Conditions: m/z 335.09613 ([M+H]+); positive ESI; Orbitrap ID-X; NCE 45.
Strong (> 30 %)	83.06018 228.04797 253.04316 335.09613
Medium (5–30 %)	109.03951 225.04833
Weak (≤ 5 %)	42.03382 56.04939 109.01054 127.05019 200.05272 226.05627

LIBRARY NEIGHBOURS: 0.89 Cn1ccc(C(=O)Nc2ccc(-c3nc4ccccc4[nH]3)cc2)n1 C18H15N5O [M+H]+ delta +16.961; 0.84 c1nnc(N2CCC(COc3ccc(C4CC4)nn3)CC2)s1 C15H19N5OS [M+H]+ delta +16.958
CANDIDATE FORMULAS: C18H14N4OS (+0.1 ppm), C13H18O10 (-3.4 ppm), C13H9F3N8 (-4.1 ppm), C11H11FN10S (+4.7 ppm); 44 CHNOPSFCl formulas within 5 ppm
FORMULA: C18H14N4OS
FRAGMENTS: 253.04316 C14H9N2OS+; 109.03951 C5H5N2O+; 83.06018 C4H7N2+
SMILES: C(=O)(Nc1ccc(-c2nc3ccccc3s2)cc1)c1ccnn1C
